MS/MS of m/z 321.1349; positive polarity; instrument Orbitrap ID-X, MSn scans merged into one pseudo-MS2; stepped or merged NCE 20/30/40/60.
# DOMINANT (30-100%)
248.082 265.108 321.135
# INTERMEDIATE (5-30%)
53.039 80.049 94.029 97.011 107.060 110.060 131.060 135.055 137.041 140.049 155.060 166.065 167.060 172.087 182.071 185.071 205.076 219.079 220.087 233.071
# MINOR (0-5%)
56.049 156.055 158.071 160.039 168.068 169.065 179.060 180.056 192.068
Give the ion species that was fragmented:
[M+H]+
Molecular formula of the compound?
C18H16N4O2
Predicted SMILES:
CCC(=O)N1N=C(c2ccco2)CC1c1ccc2nccnc2c1
